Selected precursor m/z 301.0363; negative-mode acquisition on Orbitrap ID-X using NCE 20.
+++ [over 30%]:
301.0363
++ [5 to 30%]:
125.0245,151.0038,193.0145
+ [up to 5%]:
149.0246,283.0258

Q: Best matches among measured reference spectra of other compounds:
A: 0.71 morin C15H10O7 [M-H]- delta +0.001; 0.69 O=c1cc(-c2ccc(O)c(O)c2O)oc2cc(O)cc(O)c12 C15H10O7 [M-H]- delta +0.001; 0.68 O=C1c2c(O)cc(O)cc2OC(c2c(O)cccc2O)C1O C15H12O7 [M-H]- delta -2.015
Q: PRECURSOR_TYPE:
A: [M-H]-
Q: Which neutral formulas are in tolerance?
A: C7H16FN4O2PS2 (-0.2 ppm), C16H6N4O3 (-1.4 ppm), C15H10O7 (+3.1 ppm), C10H11ClF4N2O2 (-3.1 ppm); 37 CHNOPSFCl formulas within 5 ppm
Q: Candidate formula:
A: C15H10O7
Q: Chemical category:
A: Flavonoids
Q: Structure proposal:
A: c12cc(O)cc(O)c1c(=O)c(O)c(-c1c(O)cccc1O)o2
Q: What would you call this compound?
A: Viscidulin I
